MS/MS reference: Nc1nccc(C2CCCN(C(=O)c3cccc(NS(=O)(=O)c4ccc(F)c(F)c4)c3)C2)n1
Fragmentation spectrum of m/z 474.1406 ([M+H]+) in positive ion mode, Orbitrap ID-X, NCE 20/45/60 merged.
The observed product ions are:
91.0415, 35; 119.0365, 50; 120.0807, 5 (C8H10N+); 134.0710, 2 (C7H8N3+); 135.0916, 3 (C8H11N2+); 136.0869, 12 (C7H10N3+); 141.0259, 3; 145.0759, 4 (C9H9N2+); 146.0710, 3 (C8H8N3+); 147.0790, 14 (C8H9N3+); 148.0868, 7 (C8H10N3+); 160.0869, 3 (C9H10N3+); 160.9866, 37 (C6H3F2OS+); 161.0948, 7 (C9H11N3+); 162.1025, 94 (C9H12N3+); 176.9817, 18 (C6H3F2O2S+); 177.1135, 4 (C9H13N4+); 296.0188, 100 (C13H8F2NO3S+); 296.1499, 3 (C16H18N5O+); 474.1406, 51 (C22H22F2N5O3S+)
